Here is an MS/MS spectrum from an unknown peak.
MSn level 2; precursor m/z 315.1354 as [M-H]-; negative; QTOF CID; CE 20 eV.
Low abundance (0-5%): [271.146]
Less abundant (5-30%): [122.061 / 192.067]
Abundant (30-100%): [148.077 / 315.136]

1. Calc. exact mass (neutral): 316.1423
2. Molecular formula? C17H20N2O4
3. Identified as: 4-(2-{[1-(3,5-dimethyl-1,2-oxazol-4-yl)ethyl]carbamoyl}ethyl)benzoic acid
4. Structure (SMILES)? Cc1noc(C)c1C(C)NC(=O)CCc1ccc(C(=O)O)cc1
